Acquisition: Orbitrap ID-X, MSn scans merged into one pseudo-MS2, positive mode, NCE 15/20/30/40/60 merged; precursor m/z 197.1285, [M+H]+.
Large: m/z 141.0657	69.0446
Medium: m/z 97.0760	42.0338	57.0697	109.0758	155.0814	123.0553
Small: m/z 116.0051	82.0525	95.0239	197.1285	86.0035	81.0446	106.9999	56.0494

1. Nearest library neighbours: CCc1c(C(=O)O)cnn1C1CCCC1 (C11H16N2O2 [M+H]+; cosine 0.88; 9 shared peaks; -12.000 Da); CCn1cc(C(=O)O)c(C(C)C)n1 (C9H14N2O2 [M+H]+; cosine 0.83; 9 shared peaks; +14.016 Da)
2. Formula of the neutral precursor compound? C10H16N2O2
3. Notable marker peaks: 57.0697 = butyl cation
4. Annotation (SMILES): CCc1c(C(=O)O)cnn1C(C)(C)C
